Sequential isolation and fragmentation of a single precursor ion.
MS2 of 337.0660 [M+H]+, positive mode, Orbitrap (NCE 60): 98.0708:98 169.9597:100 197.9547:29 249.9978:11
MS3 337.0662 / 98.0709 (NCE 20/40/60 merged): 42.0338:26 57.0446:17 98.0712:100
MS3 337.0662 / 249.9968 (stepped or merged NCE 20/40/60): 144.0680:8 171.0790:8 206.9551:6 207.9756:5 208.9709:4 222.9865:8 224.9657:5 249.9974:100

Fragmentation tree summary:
C14H18BrN4O+, minus C10H10BrNO gives C4H8N3+
Which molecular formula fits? C14H17BrN4O. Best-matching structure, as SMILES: Cc1nc(C)n(CC(C)C(=O)Nc2ccc(Br)cc2)n1. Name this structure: N-(4-bromophenyl)-3-(3,5-dimethyl-1H-1,2,4-triazol-1-yl)-2-methylpropanamide.
